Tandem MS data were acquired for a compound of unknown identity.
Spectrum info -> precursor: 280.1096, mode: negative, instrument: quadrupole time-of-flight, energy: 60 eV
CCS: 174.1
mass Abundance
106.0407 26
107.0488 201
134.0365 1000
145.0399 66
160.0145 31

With [M-H]- as the ion type, we get M = 280.1096 + 1.0073 = 281.1169.
Formula: C16H15N3O2, +1.6 ppm, RDBE 11 (one of 21 candidates at 10 ppm).
MS2 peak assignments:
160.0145 C7H2N3O2-, loss of C9H12
145.0399 C8H5N2O-, loss of C8H9NO
134.0365 C6H4N3O-, loss of C10H10O
107.0488 C7H7O-, loss of C9H7N3O
Explained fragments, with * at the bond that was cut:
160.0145 *C(=O)Nc1ccc(NC(*)=O)nc1
107.0488 *C(=O)c1ccccc1
The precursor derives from N-(5-cyclopropaneamidopyridin-2-yl)benzamide (C16H15N3O2), SMILES O=C(Nc1ccc(NC(=O)C2CC2)cn1)c1ccccc1.
